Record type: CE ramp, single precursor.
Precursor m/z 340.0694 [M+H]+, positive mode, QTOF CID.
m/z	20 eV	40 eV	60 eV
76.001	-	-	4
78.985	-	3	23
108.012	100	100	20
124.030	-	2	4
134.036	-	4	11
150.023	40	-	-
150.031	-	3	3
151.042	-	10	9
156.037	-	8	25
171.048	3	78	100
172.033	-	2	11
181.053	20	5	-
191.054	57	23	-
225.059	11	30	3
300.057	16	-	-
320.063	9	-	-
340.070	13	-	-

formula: C10H12F3N5O3S
smiles: Cn1cc(-c2noc(CCNS(C)(=O)=O)n2)c(C(F)(F)F)n1
